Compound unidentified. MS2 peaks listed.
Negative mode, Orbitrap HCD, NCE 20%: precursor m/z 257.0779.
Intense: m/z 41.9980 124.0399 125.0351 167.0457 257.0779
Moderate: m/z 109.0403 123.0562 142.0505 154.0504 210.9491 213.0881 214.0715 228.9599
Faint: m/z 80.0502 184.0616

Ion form [M-H]-; neutral M computed as 257.0779 + 1.0073 = 258.0852.
Formula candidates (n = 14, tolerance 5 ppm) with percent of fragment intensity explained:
C10H14N2O6 0.0 ppm, 96%
C6H10F4N6O -0.2 ppm, 32%
C8H16F2N2O3S +0.8 ppm, 33%
C11H18N2OS2 -3.4 ppm, 31%
Final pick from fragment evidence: C10H14N2O6, at 0.0 ppm, RDBE 5.
The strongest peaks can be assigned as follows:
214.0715 C9H12NO5-, loss of CHNO
167.0457 C7H7N2O3-, loss of C3H6O3
154.0504 C7H8NO3-, loss of C3H5NO3
125.0351 C5H5N2O2-, loss of an anhydropentose (C5H8O4)
124.0399 C6H6NO2-, loss of C4H7NO4
109.0403 C5H5N2O-, loss of C5H8O5
41.9980 CNO-, loss of C9H13NO5; cyanate
Possible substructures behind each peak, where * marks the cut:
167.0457 *C(O)C(*)n1cc(C)c(=O)[nH]c1=O
125.0351 *n1cc(C)c(=O)[nH]c1=O
Biosynthetic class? Carbohydrates > Nucleosides
Everything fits 5-Methyluridine, C10H14N2O6, SMILES Cc1cn(C2OC(CO)C(O)C2O)c(=O)[nH]c1=O.
